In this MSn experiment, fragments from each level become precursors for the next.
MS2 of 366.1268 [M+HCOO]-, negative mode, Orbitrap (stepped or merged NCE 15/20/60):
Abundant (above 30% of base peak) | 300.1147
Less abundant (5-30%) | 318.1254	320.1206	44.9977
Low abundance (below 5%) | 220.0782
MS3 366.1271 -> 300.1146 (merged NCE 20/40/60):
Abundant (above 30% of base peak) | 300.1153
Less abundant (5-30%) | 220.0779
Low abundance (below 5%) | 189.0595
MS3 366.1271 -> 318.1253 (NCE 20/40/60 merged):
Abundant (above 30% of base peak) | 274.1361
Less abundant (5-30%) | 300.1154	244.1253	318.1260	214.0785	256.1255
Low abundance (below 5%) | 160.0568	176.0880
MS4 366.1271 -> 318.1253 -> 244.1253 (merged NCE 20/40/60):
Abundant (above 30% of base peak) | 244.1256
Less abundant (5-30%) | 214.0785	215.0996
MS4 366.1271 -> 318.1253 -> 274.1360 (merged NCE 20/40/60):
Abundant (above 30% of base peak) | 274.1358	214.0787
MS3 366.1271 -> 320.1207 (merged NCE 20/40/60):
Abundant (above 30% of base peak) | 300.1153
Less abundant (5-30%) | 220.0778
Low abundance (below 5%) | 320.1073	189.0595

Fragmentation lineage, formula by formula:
C17H18F2N3O4- -(CH3FO2)-> C16H15FN3O2-
C17H18F2N3O4- -(CH2O2)-> C16H16F2N3O2-
Molecular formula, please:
C16H17F2N3O2
Structure, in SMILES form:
Cn1cc(NC(=O)C2(c3ccc(F)cc3F)CCOCC2)cn1
